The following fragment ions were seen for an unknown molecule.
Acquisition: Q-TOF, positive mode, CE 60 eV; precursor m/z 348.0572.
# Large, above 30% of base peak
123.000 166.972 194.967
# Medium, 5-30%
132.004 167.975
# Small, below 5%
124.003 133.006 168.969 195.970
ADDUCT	[M+H]+
NEUTRAL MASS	347.0495
FRAGMENTS	194.967 C9H4ClOS+, 166.972 C8H4ClS+, 132.004 C8H4S+
FORMULA	C16H14ClN3O2S
RDBE	11
GROUPS	amide; benzene ring; pyrrolidine; thiophene; aryl chloride
SMILES	Cc1noc(C2CCCN2C(=O)c2sc3ccccc3c2Cl)n1
